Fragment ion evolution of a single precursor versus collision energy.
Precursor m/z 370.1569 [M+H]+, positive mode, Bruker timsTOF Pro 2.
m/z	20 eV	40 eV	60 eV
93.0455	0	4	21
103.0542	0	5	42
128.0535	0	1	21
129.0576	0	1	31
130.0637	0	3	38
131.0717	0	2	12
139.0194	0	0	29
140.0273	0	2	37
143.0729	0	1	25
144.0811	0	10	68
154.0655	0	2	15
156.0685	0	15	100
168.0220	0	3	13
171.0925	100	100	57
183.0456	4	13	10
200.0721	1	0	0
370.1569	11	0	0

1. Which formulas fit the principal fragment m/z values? 183.0456 C9H8FO3+, 156.0685 C10H8N2+, 154.0655 C11H8N+, 139.0194 C7H4FO2+, 130.0637 C9H8N+, 129.0576 C9H7N+, 103.0542 C8H7+
2. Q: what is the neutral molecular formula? C20H20FN3O3
3. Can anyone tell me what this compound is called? 6-fluoro-2,3-dimethoxy-N-{1-[2-(1H-pyrazol-1-yl)phenyl]ethyl}benzamide
4. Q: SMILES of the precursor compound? COc1ccc(F)c(C(=O)NC(C)c2ccccc2-n2cccn2)c1OC
